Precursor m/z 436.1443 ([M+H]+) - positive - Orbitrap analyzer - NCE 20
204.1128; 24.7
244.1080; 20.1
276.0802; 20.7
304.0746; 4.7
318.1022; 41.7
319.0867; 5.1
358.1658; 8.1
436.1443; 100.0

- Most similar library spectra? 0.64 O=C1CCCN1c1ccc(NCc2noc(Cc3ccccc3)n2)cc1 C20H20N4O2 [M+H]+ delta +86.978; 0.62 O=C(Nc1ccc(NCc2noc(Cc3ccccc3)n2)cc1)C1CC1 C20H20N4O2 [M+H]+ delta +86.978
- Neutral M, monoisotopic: 435.1365
- Formula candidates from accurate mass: C22H21N5O3S (+1.2 ppm), C11H21ClF3N9O4 (+3.0 ppm), C23H14FN9 (+3.2 ppm), C17H21F4N5O2S (+4.2 ppm), C19H27F2NO4S2 (+4.7 ppm); 104 CHNOPSFCl formulas within 5 ppm
- Molecular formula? C22H21N5O3S
- Annotated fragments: 318.1022 C14H16N5O2S+; 276.0802 C13H14N3O2S+; 244.1080 C13H14N3O2+; 204.1128 C11H14N3O+
- Rings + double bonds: 15
- Can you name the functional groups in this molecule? amide; thioether; benzene ring; pyrazole
- Predicted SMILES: Cc1c(NC(=O)CSc2nnc(Cc3ccccc3)o2)c(=O)n(-c2ccccc2)n1C
